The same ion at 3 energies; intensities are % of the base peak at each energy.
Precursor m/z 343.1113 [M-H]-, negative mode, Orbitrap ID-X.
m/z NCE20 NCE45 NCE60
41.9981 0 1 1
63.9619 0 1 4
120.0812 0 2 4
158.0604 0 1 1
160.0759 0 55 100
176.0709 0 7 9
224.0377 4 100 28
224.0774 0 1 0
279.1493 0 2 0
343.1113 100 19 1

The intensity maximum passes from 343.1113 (C18H19N2O3S-) at low energy to 160.0759 (C10H10NO-) at high energy.
Fragments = 224.0377 C10H10NO3S-, 160.0759 C10H10NO-
Formula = C18H20N2O3S
Smiles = Cc1cccc(C)c1NS(=O)(=O)c1ccc(C2CNC(=O)C2)cc1
